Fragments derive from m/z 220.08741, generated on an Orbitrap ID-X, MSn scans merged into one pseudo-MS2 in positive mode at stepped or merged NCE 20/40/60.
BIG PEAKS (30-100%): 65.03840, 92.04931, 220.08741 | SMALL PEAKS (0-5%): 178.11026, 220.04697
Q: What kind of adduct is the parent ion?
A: [M+Na]+
Q: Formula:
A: C9H15N3S
Q: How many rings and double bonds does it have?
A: 4
Q: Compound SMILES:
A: C#CC(C)(C)N1CN=C(SC)NC1
